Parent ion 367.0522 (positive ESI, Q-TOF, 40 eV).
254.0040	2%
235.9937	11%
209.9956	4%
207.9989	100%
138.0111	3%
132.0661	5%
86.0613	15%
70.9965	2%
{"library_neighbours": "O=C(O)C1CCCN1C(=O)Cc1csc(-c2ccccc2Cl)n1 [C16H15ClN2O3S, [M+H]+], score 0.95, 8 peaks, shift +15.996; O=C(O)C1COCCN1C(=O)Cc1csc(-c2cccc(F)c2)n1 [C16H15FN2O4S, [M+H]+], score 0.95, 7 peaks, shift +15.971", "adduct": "[M+H]+", "candidate_formulas": "C16H15ClN2O4S (+2.2 ppm), C21H12ClFO3 (-2.7 ppm), C22H10N2O2S (-3.8 ppm), C11H21ClFO6PS (-5.4 ppm), C15H18ClF2O2PS (+7.5 ppm); 167 CHNOPSFCl formulas within 10 ppm", "formula": "C16H15ClN2O4S", "groups": "carboxylic acid; amide; benzene ring; morpholine; thiazole; aryl chloride", "smiles": "O=C(O)C1COCCN1C(=O)Cc1csc(-c2ccc(Cl)cc2)n1"}
